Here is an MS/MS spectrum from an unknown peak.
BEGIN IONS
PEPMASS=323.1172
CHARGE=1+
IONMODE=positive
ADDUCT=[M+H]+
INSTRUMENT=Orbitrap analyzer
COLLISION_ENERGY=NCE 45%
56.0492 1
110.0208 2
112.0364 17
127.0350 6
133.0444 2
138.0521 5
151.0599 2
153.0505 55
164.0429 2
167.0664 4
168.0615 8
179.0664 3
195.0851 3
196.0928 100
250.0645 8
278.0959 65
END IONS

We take [M+H]+, so the intact neutral weighs 323.1172 - 1.0073 = 322.1099 Da.
Taking C14H15F5N2O from the 28 candidates at 5 ppm (-1.6 ppm error, RDBE 6).
Top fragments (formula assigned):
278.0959 C13H13F5N+, loss of formamide (or NH3 + CO) (CH3NO)
250.0645 C11H9F5N+, loss of C3H7NO
196.0928 C11H12F2N+, loss of C3H4F3NO
168.0615 C9H8F2N+, loss of C5H8F3NO
167.0664 C10H9F2+, loss of C4H7F3N2O
153.0505 C9H7F2+, loss of C5H9F3N2O
138.0521 C5H7F3N+, loss of C9H9F2NO
127.0350 C7H5F2+, loss of C7H11F3N2O
112.0364 C3H5F3N+, loss of C11H11F2NO
It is (3R,6S)-3-Amino-6-(2,3-difluorophenyl)-1-(2,2,2-trifluoroethyl)azepan-2-one, C14H15F5N2O; SMILES string NC1CCC(c2cccc(F)c2F)CN(CC(F)(F)F)C1=O.
